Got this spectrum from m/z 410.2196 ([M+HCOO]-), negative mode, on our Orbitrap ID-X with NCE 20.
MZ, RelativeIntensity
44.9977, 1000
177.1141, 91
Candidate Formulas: C21H27N5O (-0.4 ppm), C18H36FNOS2 (-2.3 ppm), C20H31NO5 (+3.2 ppm); 12 CHNOPSFCl formulas within 5 ppm
Formula: C21H27N5O
Smiles: C=CCCC(NC(=O)N1CCN(c2nccnc2C)CC1)c1ccccc1
